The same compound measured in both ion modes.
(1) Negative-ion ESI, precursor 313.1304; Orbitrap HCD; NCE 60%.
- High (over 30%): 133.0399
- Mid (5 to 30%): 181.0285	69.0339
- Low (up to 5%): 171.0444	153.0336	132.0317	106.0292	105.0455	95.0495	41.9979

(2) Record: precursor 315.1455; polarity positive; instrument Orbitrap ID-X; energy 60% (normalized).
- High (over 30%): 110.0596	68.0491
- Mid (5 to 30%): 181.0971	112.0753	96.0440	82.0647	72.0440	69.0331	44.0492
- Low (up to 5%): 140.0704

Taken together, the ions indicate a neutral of 314.1377 from 313.1304 as [M-H]-, 314.1382 from 315.1455 as [M+H]+.
{"formula": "C16H18N4O3", "fragments": "from the [M-H]- precursor, 69.0339 C4H5O-", "smiles": "Cc1noc(C)c1CC(=O)NCCn1cc(-c2ccoc2)cn1"}
